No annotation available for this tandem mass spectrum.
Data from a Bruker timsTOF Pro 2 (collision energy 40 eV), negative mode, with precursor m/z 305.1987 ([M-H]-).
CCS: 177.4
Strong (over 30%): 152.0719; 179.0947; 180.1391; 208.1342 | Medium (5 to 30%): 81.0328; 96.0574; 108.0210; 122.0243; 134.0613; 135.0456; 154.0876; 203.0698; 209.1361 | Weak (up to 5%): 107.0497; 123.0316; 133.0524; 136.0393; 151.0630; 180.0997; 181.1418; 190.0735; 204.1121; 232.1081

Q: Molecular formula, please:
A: C16H26N4O2
Q: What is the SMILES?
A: O=C(CC1(C(=O)Nc2cnn(C)c2)CCCC1)NC(C)(C)C
